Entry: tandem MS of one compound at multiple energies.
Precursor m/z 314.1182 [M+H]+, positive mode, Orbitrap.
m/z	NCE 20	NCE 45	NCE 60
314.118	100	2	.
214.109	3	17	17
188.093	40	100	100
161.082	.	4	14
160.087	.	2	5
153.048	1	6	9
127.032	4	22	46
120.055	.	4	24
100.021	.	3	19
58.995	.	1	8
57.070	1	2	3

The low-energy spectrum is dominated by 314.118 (C14H16N7S+), the high-energy spectrum by 188.093 (C9H10N5+).
Which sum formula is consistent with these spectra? C14H15N7S. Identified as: 3-(1H-pyrazol-1-yl)-6-[4-(1,3-thiazol-2-yl)piperazin-1-yl]pyridazine. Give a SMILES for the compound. c1cnn(-c2ccc(N3CCN(c4nccs4)CC3)nn2)c1.
